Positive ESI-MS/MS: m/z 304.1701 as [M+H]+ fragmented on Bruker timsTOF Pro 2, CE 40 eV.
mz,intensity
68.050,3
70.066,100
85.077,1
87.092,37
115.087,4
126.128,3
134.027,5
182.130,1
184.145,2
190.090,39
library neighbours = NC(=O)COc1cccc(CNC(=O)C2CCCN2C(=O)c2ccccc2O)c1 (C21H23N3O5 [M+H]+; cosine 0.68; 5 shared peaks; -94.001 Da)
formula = C13H25N3O3S
fragments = 190.090 C8H16NO2S+, 87.092 C4H11N2+, 70.066 C4H8N+
groups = amide, secondary amine, sulfonamide, piperazine, pyrrolidine
smiles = CC(C)CS(=O)(=O)N1CCCC1C(=O)N1CCNCC1
